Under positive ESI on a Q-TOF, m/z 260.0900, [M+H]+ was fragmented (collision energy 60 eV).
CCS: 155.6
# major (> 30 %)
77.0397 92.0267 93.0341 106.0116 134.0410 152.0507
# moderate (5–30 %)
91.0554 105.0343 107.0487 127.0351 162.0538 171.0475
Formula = C12H12F3NO2
Smiles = C=CCOc1ccc(C(=O)NCC(F)(F)F)cc1
